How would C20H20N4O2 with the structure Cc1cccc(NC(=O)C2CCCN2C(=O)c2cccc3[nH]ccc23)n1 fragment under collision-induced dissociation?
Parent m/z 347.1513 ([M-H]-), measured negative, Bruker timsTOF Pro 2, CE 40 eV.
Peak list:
# > 30 %
107.061 / 239.083
# 5–30 %
204.114 / 211.053
# ≤ 5 %
209.073
CCS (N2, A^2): 189.7
